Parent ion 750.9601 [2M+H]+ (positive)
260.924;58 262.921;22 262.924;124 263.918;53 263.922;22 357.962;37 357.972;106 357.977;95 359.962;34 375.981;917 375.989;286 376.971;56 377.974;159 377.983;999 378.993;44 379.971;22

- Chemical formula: C13H14BrNO5S
- Determine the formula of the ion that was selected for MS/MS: C26H29Br2N2O10S2+
- Instrument: Bruker timsTOF Pro 2
- CE: 40 eV
- Collision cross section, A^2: 234.4
